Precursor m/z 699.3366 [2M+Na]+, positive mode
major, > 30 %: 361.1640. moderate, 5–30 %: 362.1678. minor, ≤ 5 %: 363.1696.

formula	C19H22N4O2
instrument	Bruker timsTOF Pro 2
collision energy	20 eV
ccs	253.9
